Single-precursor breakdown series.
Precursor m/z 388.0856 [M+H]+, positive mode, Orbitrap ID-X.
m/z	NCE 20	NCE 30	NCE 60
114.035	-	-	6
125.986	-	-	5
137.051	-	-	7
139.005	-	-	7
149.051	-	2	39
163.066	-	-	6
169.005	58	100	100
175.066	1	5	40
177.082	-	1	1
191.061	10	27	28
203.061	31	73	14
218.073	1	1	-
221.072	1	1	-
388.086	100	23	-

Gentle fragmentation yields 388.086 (C19H16ClFN3O3+) as the main ion, while stronger fragmentation makes 169.005 (C8H6ClO2+) the main ion.
{"fragments": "203.061 C11H8FN2O+, 191.061 C10H8FN2O+, 175.066 C10H8FN2+, 169.005 C8H6ClO2+, 149.051 C8H6FN2+", "formula": "C19H15ClFN3O3", "smiles": "COc1ccc(Cl)cc1C(=O)N1CCc2nc3ccc(F)cn3c(=O)c2C1"}
